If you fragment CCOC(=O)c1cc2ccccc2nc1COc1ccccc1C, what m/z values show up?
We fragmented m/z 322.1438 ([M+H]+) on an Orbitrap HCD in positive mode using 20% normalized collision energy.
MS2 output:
143.073	9	C10H9N+
186.055	88	C11H8NO2+
214.086	48	C13H12NO2+
215.094	33	C13H13NO2+
276.102	8	C18H14NO2+
294.112	15	C18H16NO3+
322.143	100	C20H20NO3+
